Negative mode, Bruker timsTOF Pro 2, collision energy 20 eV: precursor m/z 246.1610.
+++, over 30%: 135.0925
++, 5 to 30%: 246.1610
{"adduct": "[M-H]-", "neutral_mass": "247.1685", "candidate_formulas": "C14H21N3O (-0.8 ppm), C12H26NO2P (-7.4 ppm), C13H26ClNO (-8.2 ppm); 5 CHNOPSFCl formulas within 10 ppm", "formula": "C14H21N3O", "smiles": "Cc1cc(C)c(NC(=O)NC2CCCC2)c(C)n1"}
